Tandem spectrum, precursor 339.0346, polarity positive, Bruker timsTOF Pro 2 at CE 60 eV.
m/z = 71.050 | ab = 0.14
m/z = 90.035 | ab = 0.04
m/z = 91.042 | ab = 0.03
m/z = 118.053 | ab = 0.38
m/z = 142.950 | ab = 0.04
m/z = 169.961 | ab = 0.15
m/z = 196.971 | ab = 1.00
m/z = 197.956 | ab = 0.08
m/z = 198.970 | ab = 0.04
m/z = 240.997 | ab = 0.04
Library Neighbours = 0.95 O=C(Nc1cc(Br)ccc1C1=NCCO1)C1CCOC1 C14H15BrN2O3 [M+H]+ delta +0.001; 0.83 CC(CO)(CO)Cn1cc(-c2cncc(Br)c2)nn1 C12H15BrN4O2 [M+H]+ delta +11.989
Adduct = [M+H]+
Formula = C14H15BrN2O3
Precursor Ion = C14H16BrN2O3+
Fragments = 240.997 C9H10BrN2O+; 197.956 C7H5BrNO+; 196.971 C7H6BrN2+; 169.961 C6H5BrN+; 71.050 C4H7O+
Groups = amide; benzene ring; aryl bromide
Smiles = O=C(Nc1cc(Br)ccc1C1=NCCO1)C1CCCO1
Name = (2S)-N-[5-bromo-2-(4,5-dihydro-1,3-oxazol-2-yl)phenyl]oxolane-2-carboxamide
